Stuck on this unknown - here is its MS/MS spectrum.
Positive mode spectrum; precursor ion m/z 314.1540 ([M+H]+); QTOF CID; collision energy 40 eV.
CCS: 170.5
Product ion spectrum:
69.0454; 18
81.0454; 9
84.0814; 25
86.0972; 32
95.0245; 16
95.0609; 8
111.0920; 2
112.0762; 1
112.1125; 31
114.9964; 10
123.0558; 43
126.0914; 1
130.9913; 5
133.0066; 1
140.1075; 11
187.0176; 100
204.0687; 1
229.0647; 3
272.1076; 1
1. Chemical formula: C14H23N3O3S
2. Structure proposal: CC(C)n1ccnc1S(=O)(=O)C(C)C(=O)N1CCCCC1
